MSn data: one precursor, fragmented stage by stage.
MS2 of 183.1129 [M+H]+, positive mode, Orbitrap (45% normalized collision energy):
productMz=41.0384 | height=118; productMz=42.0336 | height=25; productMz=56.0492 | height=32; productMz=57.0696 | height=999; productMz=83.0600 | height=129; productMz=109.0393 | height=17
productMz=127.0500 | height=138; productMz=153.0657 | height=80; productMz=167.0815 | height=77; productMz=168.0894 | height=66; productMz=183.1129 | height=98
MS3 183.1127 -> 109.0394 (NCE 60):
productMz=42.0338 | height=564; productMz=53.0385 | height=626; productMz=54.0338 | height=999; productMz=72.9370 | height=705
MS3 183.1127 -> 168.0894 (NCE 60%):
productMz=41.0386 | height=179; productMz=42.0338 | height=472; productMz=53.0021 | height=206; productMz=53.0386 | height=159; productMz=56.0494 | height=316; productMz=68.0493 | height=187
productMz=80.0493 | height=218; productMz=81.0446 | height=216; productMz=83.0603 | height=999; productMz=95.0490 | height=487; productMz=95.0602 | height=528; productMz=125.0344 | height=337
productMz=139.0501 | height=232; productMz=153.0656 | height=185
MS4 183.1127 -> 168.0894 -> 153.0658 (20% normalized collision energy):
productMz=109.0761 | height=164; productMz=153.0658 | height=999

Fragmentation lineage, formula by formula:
C9H15N2O2+ -(C4H10O)-> C5H5N2O+
C9H15N2O2+ -(CH3)-> C8H12N2O2+ -(CH3)-> C7H9N2O2+
Question: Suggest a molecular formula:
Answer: C9H14N2O2
Question: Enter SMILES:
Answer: Cn1nc(C(C)(C)C)cc1C(=O)O
